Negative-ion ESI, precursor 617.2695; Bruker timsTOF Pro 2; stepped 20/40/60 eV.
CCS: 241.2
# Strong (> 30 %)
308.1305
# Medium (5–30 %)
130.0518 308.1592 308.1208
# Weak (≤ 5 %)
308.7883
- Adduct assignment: [2M-H]-
- Formula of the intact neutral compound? C16H20FNO4
- Looking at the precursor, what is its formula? C32H39F2N2O8-
- In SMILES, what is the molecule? CC(CCc1cccc(F)c1)C(=O)N1CCOC(C(=O)O)C1
